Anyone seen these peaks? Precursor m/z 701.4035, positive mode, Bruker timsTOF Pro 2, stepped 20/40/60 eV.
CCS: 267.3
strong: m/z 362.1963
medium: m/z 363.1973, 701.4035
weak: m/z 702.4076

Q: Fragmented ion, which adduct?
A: [2M+Na]+
Q: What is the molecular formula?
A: C19H25N5O
Q: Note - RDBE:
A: 10
